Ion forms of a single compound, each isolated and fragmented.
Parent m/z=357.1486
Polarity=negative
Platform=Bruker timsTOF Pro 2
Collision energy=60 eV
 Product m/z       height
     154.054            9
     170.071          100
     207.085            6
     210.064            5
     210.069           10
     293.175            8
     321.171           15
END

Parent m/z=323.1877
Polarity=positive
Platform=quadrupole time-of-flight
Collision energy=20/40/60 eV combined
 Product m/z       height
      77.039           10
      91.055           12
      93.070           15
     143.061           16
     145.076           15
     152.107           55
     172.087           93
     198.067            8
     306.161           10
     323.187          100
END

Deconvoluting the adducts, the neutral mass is 322.1792 from 357.1486 as [M+Cl]-, 322.1804 from 323.1877 as [M+H]+.
formula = C19H22N4O
fragments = from the [M+Cl]- precursor, 321.171 C19H21N4O-, 293.175 C18H21N4-, 170.071 C10H8N3-, 154.054 C10H6N2-
smiles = O=C(CC1CC2CCC(C1)N2)Nc1cnc(-c2ccccc2)nc1
